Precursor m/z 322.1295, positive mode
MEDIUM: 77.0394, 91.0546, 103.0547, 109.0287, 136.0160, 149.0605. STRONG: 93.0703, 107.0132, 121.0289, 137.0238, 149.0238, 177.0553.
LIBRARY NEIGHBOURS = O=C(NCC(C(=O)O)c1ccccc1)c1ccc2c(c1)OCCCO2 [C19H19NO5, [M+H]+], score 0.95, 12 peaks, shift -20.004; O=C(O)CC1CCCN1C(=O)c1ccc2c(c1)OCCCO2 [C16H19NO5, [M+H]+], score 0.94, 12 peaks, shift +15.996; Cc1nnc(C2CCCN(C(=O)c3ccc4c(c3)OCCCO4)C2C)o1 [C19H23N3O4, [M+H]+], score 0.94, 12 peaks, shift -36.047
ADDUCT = [M+H]+
NEUTRAL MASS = 321.1212
CANDIDATE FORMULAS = C16H19NO6 (+3.1 ppm), C15H14F3N5 (+6.5 ppm), C9H19F4N5OS (-7.5 ppm); 44 CHNOPSFCl formulas within 10 ppm
FORMULA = C16H19NO6
SMILES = O=C(O)CC1COCCN1C(=O)c1ccc2c(c1)OCCCO2
INSTRUMENT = Bruker timsTOF Pro 2
COLLISION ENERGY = 60 eV
CCS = 173.5
